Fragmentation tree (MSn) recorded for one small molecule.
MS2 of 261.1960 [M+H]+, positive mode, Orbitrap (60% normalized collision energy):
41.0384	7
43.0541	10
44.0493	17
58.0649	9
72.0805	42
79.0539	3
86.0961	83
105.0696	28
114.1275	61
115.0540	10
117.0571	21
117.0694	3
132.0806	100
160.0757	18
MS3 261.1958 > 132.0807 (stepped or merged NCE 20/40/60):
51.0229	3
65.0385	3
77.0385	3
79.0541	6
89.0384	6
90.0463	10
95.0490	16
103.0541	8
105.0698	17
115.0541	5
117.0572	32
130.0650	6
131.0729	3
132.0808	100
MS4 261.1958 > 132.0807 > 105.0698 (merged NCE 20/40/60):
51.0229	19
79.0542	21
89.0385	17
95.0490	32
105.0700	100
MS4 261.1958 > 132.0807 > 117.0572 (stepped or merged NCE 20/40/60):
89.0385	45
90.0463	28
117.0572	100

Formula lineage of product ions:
C16H25N2O+ -(C7H15NO)-> C9H10N+ -(CHN)-> C8H9+
C16H25N2O+ -(C7H15NO)-> C9H10N+ -(CH3)-> C8H7N+
{"formula": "C16H24N2O", "name": "ropinirole", "smiles": "CCCN(CCC)CCc1cccc2c1CC(=O)N2"}
